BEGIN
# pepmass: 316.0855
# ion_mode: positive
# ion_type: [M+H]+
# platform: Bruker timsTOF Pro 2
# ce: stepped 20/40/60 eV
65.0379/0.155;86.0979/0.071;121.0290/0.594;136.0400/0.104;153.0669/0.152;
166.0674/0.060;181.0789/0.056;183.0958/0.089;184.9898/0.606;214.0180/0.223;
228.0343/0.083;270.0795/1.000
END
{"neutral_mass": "315.0777", "candidate_formulas": "C13H17NO6S (+1.8 ppm), C10H21NO6S2 (-8.9 ppm), C13H15ClF5N (-9.8 ppm); 56 CHNOPSFCl formulas within 10 ppm", "formula": "C13H17NO6S", "neutral_losses": "CH2O2 (formic acid (or H2O + CO)) to 270.0795", "smiles": "CC(C)CC(NS(=O)(=O)c1cccc2c1OCO2)C(=O)O"}
